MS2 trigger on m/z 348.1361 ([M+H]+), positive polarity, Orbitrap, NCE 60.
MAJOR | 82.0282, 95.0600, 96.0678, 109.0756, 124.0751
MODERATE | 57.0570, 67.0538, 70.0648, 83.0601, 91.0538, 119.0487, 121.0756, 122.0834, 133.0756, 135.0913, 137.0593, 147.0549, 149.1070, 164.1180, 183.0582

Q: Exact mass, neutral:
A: 347.1304
Q: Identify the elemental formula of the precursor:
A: C17H22N3O3S+
Q: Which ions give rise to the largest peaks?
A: 109.0756 C6H9N2+, 96.0678 C5H8N2+, 95.0600 C5H7N2+
Q: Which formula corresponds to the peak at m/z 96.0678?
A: C5H8N2+
Q: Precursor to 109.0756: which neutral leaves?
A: C11H13NO3S
Q: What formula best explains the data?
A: C17H21N3O3S
Q: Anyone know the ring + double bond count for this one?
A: 9
Q: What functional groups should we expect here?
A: ketone, sulfonamide, benzene ring, piperidine, pyrazole
Q: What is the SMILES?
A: CC(=O)c1cccc(S(=O)(=O)N2CCCC(c3ccn(C)n3)C2)c1
